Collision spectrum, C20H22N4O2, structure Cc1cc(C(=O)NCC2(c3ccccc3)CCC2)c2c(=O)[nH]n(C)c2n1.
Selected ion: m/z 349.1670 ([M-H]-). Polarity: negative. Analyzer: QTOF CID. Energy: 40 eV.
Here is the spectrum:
m/z = 321.135 height = 100
m/z = 147.044 height = 82
m/z = 306.112 height = 56
m/z = 162.067 height = 26
m/z = 218.081 height = 20
m/z = 334.142 height = 17
m/z = 349.167 height = 14
m/z = 161.060 height = 10
m/z = 106.067 height = 3
m/z = 161.036 height = 3
m/z = 303.124 height = 2
m/z = 278.106 height = 2
m/z = 288.100 height = 2
m/z = 91.043 height = 2
CCS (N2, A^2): 189.2
